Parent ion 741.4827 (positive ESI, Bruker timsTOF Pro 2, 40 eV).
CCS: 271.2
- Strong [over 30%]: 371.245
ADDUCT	[2M+H]+
FORMULA	C21H30N4O2
